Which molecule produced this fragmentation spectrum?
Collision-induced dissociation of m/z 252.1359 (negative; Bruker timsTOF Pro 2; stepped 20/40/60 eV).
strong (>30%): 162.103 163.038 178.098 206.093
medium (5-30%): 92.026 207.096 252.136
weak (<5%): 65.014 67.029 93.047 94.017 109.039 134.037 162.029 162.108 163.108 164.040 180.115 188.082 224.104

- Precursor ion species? [M-H]-
- Monoisotopic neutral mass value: 253.1426
- Fragment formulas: 224.104 C10H14N3O3-, 206.093 C10H12N3O2-, 188.082 C10H10N3O-, 178.098 C9H12N3O-, 162.103 C9H12N3-, 134.037 C6H4N3O-, 92.026 C4H2N3-
- Chemical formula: C12H19N3O3
- Number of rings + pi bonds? 5
- Notes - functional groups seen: ester; amide; pyrazole
- Top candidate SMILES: CCOC(=O)C(C)(NC(=O)c1cc[nH]n1)C(C)C
